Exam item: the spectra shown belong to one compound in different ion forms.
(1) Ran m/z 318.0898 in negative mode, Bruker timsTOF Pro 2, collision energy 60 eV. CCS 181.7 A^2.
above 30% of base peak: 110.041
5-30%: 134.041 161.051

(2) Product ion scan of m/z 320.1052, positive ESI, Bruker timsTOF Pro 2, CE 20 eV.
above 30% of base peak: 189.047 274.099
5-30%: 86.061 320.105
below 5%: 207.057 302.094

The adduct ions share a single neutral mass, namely 319.0971 from 318.0898 as [M-H]-; 319.0979 from 320.1052 as [M+H]+.
- Formula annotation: C15H14FN3O4
- Determine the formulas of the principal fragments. from the [M+H]+ precursor, 274.099 C14H13FN3O2+, 189.047 C10H6FN2O+, 86.061 C4H8NO+
- What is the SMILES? O=C(O)C1COCCN1C(=O)c1ccn(-c2ccc(F)cc2)n1
- Name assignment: 4-[1-(4-fluorophenyl)-1H-pyrazole-3-carbonyl]morpholine-3-carboxylic acid
